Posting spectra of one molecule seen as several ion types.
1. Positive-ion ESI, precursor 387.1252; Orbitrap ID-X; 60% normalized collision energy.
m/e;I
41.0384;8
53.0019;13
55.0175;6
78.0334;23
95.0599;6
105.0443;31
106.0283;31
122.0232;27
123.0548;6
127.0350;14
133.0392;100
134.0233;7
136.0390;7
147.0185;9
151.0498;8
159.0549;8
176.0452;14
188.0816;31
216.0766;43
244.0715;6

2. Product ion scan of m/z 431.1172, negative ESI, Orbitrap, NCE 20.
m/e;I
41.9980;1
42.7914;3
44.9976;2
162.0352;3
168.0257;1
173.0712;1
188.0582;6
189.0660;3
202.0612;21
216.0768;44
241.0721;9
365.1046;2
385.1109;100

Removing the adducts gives 386.1179 from 387.1252 as [M+H]+, 386.1190 from 431.1172 as [M+HCOO]-.
{"formula": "C19H16F2N4O3", "fragments": "from the [M+HCOO]- precursor, 385.1109 C19H15F2N4O3-, 241.0721 C12H9N4O2-, 216.0768 C11H10N3O2-, 202.0612 C10H8N3O2-", "smiles": "O=C(Cn1cc(-c2nc(C3CC3)no2)ccc1=O)NCc1ccc(F)cc1F"}
